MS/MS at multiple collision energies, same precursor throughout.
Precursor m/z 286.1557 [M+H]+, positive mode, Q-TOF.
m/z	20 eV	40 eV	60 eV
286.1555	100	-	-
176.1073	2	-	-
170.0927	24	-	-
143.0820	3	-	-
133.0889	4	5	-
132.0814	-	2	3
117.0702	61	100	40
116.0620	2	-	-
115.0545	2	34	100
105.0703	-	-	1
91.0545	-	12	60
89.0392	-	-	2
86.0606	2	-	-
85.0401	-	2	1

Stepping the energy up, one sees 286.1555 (C16H20N3O2+) lose its lead to 115.0545 (C9H7+).
- Product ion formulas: 170.0927 C7H12N3O2+; 117.0702 C9H9+; 115.0545 C9H7+; 91.0545 C7H7+
- Assigned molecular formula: C16H19N3O2
- Deduced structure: c1ccc2c(c1)CC(NC1COCC1Oc1cn[nH]c1)C2
